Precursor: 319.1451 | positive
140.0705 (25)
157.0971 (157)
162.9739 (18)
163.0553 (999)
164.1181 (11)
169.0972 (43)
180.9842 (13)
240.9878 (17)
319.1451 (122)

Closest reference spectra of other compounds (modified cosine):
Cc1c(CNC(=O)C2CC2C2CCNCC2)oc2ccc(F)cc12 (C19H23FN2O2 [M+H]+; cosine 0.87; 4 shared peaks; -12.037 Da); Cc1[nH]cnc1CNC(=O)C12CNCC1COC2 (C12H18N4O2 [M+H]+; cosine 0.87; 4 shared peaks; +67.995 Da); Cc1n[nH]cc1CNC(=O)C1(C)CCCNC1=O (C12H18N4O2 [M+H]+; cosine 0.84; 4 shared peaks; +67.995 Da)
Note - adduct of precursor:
[M+H]+
Based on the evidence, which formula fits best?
C17H19FN2O3
Total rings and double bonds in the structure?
9
Groups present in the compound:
amide; lactam; benzene ring; furan; aryl fluoride
Molecular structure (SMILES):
Cc1c(CNC(=O)C2CCN(C)C(=O)C2)oc2ccc(F)cc12
Instrument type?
Orbitrap ID-X
Energy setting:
NCE 15
